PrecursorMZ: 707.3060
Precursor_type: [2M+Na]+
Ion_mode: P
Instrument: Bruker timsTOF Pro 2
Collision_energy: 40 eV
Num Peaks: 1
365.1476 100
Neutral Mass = 342.1580
Formula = C19H22N2O4
Rdbe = 10
